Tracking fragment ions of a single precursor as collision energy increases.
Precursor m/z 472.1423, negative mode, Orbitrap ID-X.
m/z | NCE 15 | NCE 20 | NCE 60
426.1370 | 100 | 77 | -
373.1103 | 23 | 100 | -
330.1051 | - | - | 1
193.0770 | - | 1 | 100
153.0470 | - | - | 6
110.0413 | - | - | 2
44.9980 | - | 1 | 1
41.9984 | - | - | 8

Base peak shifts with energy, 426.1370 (C24H17FN5O2-) first, then 193.0770 (C13H9N2-) at the top of the ramp.
1. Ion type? [M+HCOO]-
2. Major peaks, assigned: 426.1370 C24H17FN5O2-, 373.1103 C21H14FN4O2-, 193.0770 C13H9N2-
3. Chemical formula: C24H18FN5O2
4. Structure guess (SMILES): N#CCCn1cc(C(=O)Nc2ccc(F)c(C(N)=O)c2)c(-c2cccc3ccccc23)n1
